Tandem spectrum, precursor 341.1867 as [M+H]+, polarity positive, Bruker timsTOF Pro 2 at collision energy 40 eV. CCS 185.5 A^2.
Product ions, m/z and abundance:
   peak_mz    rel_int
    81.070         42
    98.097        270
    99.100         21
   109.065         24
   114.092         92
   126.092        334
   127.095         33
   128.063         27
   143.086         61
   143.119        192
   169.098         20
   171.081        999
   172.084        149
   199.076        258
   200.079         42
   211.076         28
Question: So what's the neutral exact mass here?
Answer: 340.1787
Question: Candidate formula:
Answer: C20H24N2O3
Question: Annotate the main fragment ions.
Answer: 199.076 C13H11O2+, 171.081 C12H11O+, 143.119 C7H15N2O+, 126.092 C7H12NO+, 98.097 C6H12N+
Question: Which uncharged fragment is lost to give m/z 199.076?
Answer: C7H14N2O
Question: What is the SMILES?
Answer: CC1CCC(C(N)=O)CN1C(=O)Cc1coc2cc3c(cc12)CCC3
